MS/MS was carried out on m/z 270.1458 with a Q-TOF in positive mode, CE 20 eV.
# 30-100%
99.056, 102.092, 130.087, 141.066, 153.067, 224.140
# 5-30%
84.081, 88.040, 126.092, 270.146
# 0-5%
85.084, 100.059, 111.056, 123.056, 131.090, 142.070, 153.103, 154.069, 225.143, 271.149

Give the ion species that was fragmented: [M+H]+
Exact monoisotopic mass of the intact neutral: 269.1376
What's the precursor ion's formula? C12H20N3O4+
Base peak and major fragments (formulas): 224.140 C11H18N3O2+; 153.067 C7H9N2O2+; 141.066 C6H9N2O2+; 130.087 C6H12NO2+; 126.092 C7H12NO+; 102.092 C5H12NO+; 99.056 C4H7N2O+; 84.081 C5H10N+
Assignment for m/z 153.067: C7H9N2O2+
Loss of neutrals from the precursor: CH2O2 (formic acid (or H2O + CO)) to 224.140
Which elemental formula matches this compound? C12H19N3O4
RDBE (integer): 5
What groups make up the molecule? carboxylic acid; amide; secondary amine
Tentative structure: C(CC)C(NCCC(=O)Nc1cc(C)on1)C(=O)O
Name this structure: 2-({2-[(5-methyl-1,2-oxazol-3-yl)carbamoyl]ethyl}amino)pentanoic acid
